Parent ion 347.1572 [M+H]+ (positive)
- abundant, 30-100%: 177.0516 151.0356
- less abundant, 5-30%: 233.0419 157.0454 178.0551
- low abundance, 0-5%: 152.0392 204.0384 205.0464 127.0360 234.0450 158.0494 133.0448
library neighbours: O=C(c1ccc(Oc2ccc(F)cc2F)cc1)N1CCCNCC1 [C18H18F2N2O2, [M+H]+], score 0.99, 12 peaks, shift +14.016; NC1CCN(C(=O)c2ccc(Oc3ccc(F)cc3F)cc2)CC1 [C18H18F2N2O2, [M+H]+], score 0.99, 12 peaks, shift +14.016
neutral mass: 346.1493
candidate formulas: C21H24ClFO (-0.1 ppm), C14H18N8O3 (-0.8 ppm), C19H20F2N2O2 (+1.8 ppm), C14H21ClF2N6 (+4.3 ppm), C22H19FN2O (+5.1 ppm); 67 CHNOPSFCl formulas within 10 ppm
formula: C19H20F2N2O2
fragments: 233.0419 C13H7F2O2+, 177.0516 C11H7F2+, 157.0454 C11H6F+
smiles: CNC1CCN(C(=O)c2ccc(Oc3ccc(F)cc3F)cc2)CC1
instrument: Bruker timsTOF Pro 2
collision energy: 60 eV
ccs: 187.8
